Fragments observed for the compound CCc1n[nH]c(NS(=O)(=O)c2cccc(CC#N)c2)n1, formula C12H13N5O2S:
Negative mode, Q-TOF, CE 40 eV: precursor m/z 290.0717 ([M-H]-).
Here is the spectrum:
180.013:29% C8H6NO2S-;132.045:8%;116.051:100% C8H6N-;115.042:3% C8H5N-;111.068:4% C4H7N4-;110.060:3%
Collision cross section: 166.2
